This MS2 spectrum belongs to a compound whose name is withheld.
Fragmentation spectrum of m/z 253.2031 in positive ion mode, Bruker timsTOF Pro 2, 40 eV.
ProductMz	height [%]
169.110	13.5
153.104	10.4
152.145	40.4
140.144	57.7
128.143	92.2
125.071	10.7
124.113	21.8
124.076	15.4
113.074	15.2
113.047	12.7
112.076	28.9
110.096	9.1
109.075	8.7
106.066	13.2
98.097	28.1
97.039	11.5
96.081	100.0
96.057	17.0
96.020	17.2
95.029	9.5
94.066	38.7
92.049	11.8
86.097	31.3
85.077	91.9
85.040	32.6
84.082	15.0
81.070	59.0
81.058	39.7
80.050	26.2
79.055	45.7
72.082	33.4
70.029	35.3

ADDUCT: [M+H]+
FORMULA: C13H24N4O
SMILES: CCCCN(CCCC)C(=O)c1cnnn1CC
NAME: N,N-dibutyl-1-ethyl-1H-1,2,3-triazole-5-carboxamide
